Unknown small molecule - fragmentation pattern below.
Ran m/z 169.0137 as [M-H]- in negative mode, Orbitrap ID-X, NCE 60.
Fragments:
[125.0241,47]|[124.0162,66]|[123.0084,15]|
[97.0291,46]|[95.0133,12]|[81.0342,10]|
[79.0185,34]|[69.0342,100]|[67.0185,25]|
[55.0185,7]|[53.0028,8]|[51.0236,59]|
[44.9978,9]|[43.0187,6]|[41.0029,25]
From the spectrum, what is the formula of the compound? C7H6O5
Annotation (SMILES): O=C(O)c1cc(O)c(O)c(O)c1
Proper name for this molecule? Gallic acid
Taxonomic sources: Vitis vinifera, Camellia sinensis, Terminalia chebula and others
